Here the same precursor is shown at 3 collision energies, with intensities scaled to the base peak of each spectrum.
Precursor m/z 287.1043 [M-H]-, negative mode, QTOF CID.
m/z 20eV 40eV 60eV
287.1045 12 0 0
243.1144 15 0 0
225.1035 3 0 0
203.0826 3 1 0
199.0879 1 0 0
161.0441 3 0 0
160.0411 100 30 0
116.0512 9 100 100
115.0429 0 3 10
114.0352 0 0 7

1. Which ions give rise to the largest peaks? 243.1144 C14H15N2O2-, 116.0512 C8H6N-, 115.0429 C8H5N-
2. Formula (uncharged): C15H16N2O4
3. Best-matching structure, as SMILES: c1c[nH]c2c(C(=O)N3CCOC(CC(=O)O)C3)cccc12
